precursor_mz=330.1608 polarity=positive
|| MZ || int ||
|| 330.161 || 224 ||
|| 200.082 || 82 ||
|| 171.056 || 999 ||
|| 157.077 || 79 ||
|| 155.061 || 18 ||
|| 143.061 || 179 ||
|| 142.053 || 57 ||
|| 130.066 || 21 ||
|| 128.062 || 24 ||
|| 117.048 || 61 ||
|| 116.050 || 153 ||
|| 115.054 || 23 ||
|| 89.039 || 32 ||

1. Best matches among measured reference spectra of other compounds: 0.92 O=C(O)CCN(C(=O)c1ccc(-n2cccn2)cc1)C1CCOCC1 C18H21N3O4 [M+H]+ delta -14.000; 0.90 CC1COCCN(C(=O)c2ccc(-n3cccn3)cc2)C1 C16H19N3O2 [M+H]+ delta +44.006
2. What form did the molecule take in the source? [M+H]+
3. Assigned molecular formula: C21H19N3O
4. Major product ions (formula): 200.082 C11H10N3O+, 171.056 C10H7N2O+, 143.061 C9H7N2+, 142.053 C9H6N2+, 116.050 C8H6N+
5. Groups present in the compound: amide; benzene ring; pyrazole
6. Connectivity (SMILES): n1cccn1-c1ccc(C(=O)N2CC=C(c3ccccc3)CC2)cc1
7. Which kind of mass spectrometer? Bruker timsTOF Pro 2
8. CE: 20/40/60 eV combined
9. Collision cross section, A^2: 186.7
